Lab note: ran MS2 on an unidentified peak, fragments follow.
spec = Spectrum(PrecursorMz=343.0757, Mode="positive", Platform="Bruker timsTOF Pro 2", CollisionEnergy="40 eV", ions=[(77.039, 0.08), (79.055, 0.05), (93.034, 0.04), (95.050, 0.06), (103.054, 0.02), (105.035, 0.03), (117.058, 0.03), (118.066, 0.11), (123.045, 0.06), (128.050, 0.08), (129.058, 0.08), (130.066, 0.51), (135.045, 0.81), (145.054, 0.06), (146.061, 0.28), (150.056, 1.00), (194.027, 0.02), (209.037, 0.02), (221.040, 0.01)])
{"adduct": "[M+H]+", "formula": "C17H14N2O4S", "smiles": "C(NS(=O)(=O)c1cnc2ccccc2c1)c1cccc2c1OCO2", "name": "N-[(1,3-dioxaindan-4-yl)methyl]quinoline-3-sulfonamide"}
